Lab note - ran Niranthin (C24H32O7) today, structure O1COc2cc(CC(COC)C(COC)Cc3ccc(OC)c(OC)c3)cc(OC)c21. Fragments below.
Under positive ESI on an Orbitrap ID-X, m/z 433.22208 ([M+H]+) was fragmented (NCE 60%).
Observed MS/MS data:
79.05418[78](C6H7+) 91.05422[92](C7H7+) 103.05426[111](C8H7+) 107.04917[169](C7H7O+) 121.06495[84](C8H9O+) 131.04929[103](C9H7O+) 133.06491[84](C9H9O+) 146.07278[147](C10H10O+) 151.07553[1000](C9H11O2+) 163.07561[81](C10H11O2+) 165.05490[527](C9H9O3+) 177.09137[107](C11H13O2+)
